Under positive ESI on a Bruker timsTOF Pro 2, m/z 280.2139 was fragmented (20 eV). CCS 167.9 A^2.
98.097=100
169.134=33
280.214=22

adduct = [M+H]+
formula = C14H25N5O
name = 3,3-dimethyl-N-{2-[3-(propan-2-yl)-4H-1,2,4-triazol-4-yl]ethyl}pyrrolidine-2-carboxamide
smiles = C(C)(C)c1nncn1CCNC(=O)C1NCCC1(C)C
